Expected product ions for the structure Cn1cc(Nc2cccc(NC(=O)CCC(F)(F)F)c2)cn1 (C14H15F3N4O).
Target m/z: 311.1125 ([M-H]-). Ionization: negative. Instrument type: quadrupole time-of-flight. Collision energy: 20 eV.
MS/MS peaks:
major (above 30% of base peak): m/z 251.0942 [C14H11N4O-], 271.1006 [C14H12FN4O-]
moderate (5-30%): m/z 197.0832 [C11H9N4-], 223.0992 [C13H11N4-], 291.1066 [C14H13F2N4O-]
